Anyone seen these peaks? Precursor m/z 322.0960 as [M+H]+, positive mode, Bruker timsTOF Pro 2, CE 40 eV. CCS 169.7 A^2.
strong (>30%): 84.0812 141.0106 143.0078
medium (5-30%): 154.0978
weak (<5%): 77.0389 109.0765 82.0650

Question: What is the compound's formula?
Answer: C15H16ClN3O3
Question: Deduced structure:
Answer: O=C(Cc1ccc(O)cc1Cl)N1CCCCC1c1ncon1
Question: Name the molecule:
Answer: 2-(2-chloro-4-hydroxyphenyl)-1-[2-(1,2,4-oxadiazol-3-yl)piperidin-1-yl]ethan-1-one
